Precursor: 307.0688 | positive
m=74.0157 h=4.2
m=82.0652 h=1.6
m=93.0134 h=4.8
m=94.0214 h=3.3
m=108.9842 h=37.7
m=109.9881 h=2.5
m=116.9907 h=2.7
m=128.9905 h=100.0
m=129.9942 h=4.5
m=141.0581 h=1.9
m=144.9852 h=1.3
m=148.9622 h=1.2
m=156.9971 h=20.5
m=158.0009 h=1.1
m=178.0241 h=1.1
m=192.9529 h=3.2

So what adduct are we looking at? [M+H]+. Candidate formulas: C12H16ClFN2O2S (+3.3 ppm), C11H19N2O2PS2 (-3.4 ppm), C9H15Cl2F3N4 (-3.5 ppm), C11H16FN2O3PS (+3.9 ppm), C10H18ClF2O4P (+5.2 ppm); 77 CHNOPSFCl formulas within 10 ppm. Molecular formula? C12H16ClFN2O2S. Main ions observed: 192.9529 C6H3ClFO2S+; 128.9905 C6H3ClF+; 108.9842 C6H2Cl+; 94.0214 C6H3F+; 93.0134 C6H2F+. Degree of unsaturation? 5. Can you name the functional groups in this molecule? secondary amine, sulfonamide, benzene ring, piperidine, aryl fluoride, aryl chloride. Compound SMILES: CNC1CCCN(S(=O)(=O)c2cccc(Cl)c2F)C1. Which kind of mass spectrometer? Bruker timsTOF Pro 2. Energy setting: 60 eV. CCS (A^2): 164.7.
